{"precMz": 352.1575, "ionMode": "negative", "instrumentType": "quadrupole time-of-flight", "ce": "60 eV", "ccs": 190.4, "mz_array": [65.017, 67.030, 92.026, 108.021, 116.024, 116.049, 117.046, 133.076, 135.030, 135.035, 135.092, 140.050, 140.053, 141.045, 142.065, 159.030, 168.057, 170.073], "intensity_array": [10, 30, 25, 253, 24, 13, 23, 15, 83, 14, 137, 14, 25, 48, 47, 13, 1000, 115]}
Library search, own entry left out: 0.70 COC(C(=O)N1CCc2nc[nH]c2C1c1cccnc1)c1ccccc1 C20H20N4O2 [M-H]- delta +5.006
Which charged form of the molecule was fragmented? [M-H]-
From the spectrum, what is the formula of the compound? C19H20FN5O
Main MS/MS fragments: 168.057 C10H6N3-, 135.092 C8H11N2-, 108.021 C4H2N3O-
Can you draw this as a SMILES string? O=C(Nc1ccnn1Cc1ccccc1F)c1ccn(C2CCCC2)n1
